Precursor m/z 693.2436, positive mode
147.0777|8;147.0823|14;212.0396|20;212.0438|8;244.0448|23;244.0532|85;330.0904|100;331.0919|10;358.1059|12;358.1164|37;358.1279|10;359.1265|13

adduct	[2M+Na]+
neutral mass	335.1270
formula	C19H17N3O3
fragments	358.1164 C19H17N3NaO3+, 212.0438 C9H7N3NaO2+, 147.0823 C10H11O+
rdbe	13
smiles	O=C(NC1(C)CCOc2ccccc21)c1n[nH]c(=O)c2ccccc12
instrument	Bruker timsTOF Pro 2
collision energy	60 eV
ccs	237.8
